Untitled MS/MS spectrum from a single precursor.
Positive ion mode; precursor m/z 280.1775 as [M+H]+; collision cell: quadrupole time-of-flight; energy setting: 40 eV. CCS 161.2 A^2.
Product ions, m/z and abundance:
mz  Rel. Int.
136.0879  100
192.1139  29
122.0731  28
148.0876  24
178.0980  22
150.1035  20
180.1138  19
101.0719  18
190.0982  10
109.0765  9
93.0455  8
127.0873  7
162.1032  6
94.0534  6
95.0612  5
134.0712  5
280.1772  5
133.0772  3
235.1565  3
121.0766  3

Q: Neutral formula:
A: C13H21N5O2
Q: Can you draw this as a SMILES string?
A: Cc1cc(N2CCOC(CN(C)CC(N)=O)C2)ncn1
